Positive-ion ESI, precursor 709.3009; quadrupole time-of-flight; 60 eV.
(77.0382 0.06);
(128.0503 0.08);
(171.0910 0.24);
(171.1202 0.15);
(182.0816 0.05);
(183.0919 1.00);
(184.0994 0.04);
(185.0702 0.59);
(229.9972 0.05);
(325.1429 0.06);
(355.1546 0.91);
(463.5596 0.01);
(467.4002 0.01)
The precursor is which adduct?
[2M+H]+
Formula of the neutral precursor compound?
C22H18N4O
Molecular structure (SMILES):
O=C(c1nccc2ccccc12)N1CCc2c(cnn2-c2ccccc2)C1
